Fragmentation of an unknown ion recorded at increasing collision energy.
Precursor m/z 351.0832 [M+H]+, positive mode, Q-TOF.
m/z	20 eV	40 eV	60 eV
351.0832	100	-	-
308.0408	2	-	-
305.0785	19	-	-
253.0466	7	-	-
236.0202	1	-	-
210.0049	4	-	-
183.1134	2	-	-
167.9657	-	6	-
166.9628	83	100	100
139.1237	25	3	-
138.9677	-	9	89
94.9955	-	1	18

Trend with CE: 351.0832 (C16H19N2O3S2+) dominant early, 166.9628 (C7H3OS2+) dominant late.
1. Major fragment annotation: 305.0785 C15H17N2OS2+, 166.9628 C7H3OS2+, 139.1237 C8H15N2+, 138.9677 C6H3S2+
2. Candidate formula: C16H18N2O3S2
3. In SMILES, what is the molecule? O=C(O)C(C1CC1)N1CCN(C(=O)c2cc3sccc3s2)CC1
